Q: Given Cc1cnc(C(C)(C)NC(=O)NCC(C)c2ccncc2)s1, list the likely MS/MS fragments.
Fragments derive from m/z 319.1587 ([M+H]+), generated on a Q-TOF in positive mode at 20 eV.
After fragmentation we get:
peak 120.082 110; peak 137.108 65; peak 140.054 999; peak 142.050 59; peak 157.080 151; peak 163.088 30; peak 180.113 137; peak 183.059 84; peak 200.086 23; peak 319.159 32
